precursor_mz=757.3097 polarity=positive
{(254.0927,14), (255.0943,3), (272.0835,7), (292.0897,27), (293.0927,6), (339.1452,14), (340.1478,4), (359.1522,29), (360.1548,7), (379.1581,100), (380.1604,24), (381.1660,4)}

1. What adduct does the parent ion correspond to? [2M+H]+
2. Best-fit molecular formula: C18H20F2N4O3
3. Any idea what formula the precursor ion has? C36H41F4N8O6+
4. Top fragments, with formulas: 379.1581 C18H21F2N4O3+, 339.1452 C18H19N4O3+, 292.0897 C14H12F2N3O2+, 272.0835 C14H11FN3O2+, 254.0927 C14H12N3O2+
5. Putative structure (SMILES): Cc1ccc(NC(=O)c2cn(C)nc2C(F)F)cc1C(=O)N1CCOCC1
6. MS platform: Bruker timsTOF Pro 2
7. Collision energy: 40 eV
8. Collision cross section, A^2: 256.5
